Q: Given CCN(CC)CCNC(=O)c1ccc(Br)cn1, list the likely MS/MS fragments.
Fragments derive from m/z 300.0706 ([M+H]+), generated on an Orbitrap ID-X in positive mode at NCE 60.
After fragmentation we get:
**Tall, over 30%** 173.955 / 182.955 [C6H4BrN2+]
**Medium, 5 to 30%** 45.034 / 100.112 [C6H14N+] / 226.982 [C8H8BrN2O+]
**Short, up to 5%** 44.050 [C2H6N+] / 72.081 [C4H10N+] / 74.096 [C4H12N+] / 155.944 [C5H3BrN+]
